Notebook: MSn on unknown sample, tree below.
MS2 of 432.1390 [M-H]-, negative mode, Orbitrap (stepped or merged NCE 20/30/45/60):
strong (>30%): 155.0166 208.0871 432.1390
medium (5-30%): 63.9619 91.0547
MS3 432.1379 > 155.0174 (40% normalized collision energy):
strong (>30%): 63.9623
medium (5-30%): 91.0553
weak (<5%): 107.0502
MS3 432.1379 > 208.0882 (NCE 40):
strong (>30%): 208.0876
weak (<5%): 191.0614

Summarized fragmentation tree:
C24H22N3O3S- -(C17H15N3O)-> C7H7O2S-
C24H22N3O3S- -(C11H12O3S)-> C13H10N3-
Determine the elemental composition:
C24H23N3O3S
Structure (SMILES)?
Cc1ccc(S(=O)(=O)CCCC(=O)Nc2ccccc2-c2nc3ccccc3[nH]2)cc1
